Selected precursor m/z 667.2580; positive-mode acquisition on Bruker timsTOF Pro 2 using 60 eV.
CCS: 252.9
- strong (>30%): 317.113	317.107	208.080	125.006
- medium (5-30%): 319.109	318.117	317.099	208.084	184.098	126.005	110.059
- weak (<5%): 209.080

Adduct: [2M+H]+
Precursor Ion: C30H39N10O4S2+
Fragments: 317.107 C15H17N4O2S+, 208.080 C11H14NOS+, 125.006 C6H5OS+
Formula: C15H19N5O2S
Smiles: Cc1csc(C(=O)N2CCC(n3cnc(C(N)=O)c3N)CC2)c1
